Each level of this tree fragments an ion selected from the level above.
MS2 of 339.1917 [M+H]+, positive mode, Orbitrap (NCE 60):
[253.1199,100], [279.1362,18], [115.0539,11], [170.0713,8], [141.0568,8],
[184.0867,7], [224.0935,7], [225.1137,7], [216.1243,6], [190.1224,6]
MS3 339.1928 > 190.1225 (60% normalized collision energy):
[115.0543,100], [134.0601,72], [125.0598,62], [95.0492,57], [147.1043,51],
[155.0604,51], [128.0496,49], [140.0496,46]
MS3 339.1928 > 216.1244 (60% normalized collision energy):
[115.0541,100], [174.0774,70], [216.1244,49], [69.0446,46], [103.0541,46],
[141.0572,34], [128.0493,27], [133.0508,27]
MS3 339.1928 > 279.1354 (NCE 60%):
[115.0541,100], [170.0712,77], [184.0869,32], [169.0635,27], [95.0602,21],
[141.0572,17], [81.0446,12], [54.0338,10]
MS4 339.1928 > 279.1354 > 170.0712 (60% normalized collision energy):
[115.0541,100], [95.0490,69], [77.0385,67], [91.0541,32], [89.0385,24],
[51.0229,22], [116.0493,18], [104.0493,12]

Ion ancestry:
C18H23N6O+ -(C7H9NO)-> C11H14N5+
C18H23N6O+ -(C3H8O)-> C15H15N6+
Question: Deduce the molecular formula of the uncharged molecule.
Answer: C18H22N6O
Question: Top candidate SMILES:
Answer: COC1CCN(c2nnc(-c3cc(-c4ccccc4)n[nH]3)n2C)CC1
